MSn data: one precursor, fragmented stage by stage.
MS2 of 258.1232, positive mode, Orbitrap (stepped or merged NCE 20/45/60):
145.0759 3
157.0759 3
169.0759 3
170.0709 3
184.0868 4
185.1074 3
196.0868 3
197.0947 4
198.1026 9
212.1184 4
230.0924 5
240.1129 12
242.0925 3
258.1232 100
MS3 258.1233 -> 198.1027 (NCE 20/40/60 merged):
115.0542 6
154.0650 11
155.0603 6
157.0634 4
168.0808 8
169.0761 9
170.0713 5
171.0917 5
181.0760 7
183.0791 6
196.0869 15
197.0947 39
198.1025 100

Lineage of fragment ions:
C14H16N3O2+ -(C2H4O2)-> C12H12N3+
adduct	[M+H]+
formula	C14H15N3O2
smiles	Cn1nc(C2CC2)c2c(C(=O)O)cc(C3CC3)nc21
name	3,6-Dicyclopropyl-1-methyl-1H-pyrazolo[3,4-b]pyridine-4-carboxylic acid
